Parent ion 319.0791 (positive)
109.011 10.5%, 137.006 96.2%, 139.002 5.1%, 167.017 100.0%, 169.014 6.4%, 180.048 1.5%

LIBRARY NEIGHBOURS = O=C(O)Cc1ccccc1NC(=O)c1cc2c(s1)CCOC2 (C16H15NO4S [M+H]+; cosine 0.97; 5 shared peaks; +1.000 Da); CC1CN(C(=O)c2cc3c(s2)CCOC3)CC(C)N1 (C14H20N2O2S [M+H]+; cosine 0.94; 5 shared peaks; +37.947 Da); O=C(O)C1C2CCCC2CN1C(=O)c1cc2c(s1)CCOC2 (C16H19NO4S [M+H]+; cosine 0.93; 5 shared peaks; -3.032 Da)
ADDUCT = [M+H]+
FORMULA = C12H18N2O4S2
RDBE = 5
NAME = N-(2-ethanesulfonamidoethyl)-4H,6H,7H-thieno[3,2-c]pyran-2-carboxamide
SMILES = CCS(=O)(=O)NCCNC(=O)c1cc2c(s1)CCOC2
INSTRUMENT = Bruker timsTOF Pro 2
COLLISION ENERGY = 40 eV
CCS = 172.3
